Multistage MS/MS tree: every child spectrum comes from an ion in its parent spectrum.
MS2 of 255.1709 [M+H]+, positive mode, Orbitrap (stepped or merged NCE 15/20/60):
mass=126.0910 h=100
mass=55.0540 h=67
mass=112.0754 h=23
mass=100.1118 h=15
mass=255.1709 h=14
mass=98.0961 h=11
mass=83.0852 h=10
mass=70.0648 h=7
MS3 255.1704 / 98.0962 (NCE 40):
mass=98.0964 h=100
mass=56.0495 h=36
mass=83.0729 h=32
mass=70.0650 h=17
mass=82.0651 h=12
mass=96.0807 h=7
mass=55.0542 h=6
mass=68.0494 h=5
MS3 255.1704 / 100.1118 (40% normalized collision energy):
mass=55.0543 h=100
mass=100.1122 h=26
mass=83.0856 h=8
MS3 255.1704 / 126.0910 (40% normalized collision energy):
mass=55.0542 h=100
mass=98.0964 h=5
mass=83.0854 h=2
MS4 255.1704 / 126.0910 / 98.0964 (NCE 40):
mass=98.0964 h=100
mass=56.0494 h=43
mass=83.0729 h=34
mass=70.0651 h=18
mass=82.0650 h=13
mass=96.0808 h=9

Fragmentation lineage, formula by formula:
C13H23N2O3+, minus C7H11NO3 gives C6H12N+
C13H23N2O3+, minus C7H9NO3 gives C6H14N+
C13H23N2O3+, minus C6H11NO2 gives C7H12NO+, minus CO gives C6H12N+
Assigned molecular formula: C13H22N2O3
Enter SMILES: C(=O)(O)CCN(C(=O)N1CCCCC1C)C1CC1
